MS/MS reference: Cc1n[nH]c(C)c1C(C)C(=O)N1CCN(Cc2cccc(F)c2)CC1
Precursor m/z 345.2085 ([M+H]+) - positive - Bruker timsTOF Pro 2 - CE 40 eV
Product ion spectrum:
m/z                   relative abundance %  assignment
=================================================================
85.0760               40                    C4H9N2+
123.0927              100
124.0339              18
133.0522              3
CCS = 185.0
